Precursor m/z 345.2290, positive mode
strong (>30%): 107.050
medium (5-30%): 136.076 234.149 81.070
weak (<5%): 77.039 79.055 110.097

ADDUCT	[M+H]+
FORMULA	C19H28N4O2
PRECURSOR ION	C19H29N4O2+
SMILES	CCn1c(C)nnc1CN(Cc1cccc(O)c1)C1CCC(O)CC1
INSTRUMENT	Bruker timsTOF Pro 2
COLLISION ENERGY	40 eV
CCS	184.9
